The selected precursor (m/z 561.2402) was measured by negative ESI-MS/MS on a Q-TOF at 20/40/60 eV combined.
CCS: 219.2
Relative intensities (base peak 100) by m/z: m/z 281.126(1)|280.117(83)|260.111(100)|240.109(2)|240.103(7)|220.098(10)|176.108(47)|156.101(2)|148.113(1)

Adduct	[2M-H]-
Neutral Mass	281.1239
Formula	C12H18F3NO3
Smiles	CC(C(=O)N1CCCC(CCC(=O)O)C1)C(F)(F)F
